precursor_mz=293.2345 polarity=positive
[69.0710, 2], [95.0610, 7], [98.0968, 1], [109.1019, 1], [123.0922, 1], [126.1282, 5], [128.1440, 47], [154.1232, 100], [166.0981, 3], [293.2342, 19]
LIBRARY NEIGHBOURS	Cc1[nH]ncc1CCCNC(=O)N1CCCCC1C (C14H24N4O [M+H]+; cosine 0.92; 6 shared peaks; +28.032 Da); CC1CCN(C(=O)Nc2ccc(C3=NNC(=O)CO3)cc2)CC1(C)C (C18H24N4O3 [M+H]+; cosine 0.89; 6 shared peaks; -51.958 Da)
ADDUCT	[M+H]+
CANDIDATE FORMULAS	C13H29FN4O2 (-0.8 ppm), C14H33N2O2P (-2.5 ppm), C16H28N4O (+3.1 ppm), C15H33ClN2O (-3.1 ppm), C9H25FN10 (+8.4 ppm); 7 CHNOPSFCl formulas within 10 ppm
FORMULA	C16H28N4O
FRAGMENTS	154.1232 C9H16NO+, 128.1440 C8H18N+, 95.0610 C5H7N2+
SMILES	Cc1[nH]ncc1CCCNC(=O)N1CC(C)CCCC1C
INSTRUMENT	Bruker timsTOF Pro 2
COLLISION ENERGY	stepped 20/40/60 eV
CCS	173.7
